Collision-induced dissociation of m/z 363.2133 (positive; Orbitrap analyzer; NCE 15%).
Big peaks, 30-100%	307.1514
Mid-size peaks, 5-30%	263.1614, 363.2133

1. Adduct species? [M+H]+
2. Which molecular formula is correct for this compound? C17H26N6O3
3. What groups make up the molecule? methoxy, carbamate, piperazine, imidazole, pyrimidine
4. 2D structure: COCCn1cnc2c(N3CCN(C(=O)OC(C)(C)C)CC3)ncnc21
